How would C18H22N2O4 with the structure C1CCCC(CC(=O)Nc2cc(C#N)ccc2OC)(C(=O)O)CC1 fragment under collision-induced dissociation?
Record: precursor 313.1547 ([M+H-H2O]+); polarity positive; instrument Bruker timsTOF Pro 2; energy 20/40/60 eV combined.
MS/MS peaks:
m/z 91.0550: 0.20 = C7H7+, m/z 93.0699: 0.12 = C7H9+, m/z 95.0859: 0.76 = C7H11+, m/z 104.0375: 0.12 = C6H4N2+
m/z 109.1019: 0.55 = C8H13+, m/z 119.0601: 0.10 = C7H7N2+, m/z 119.0873: 0.15 = C9H11+, m/z 147.0568: 0.08 = C8H7N2O+
m/z 149.0717: 0.29 = C8H9N2O+, m/z 160.0274: 0.38 = C8H4N2O2+, m/z 175.0509: 0.21 = C9H7N2O2+, m/z 285.1618: 1.00 = C17H21N2O2+
Ion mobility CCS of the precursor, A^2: 184.6
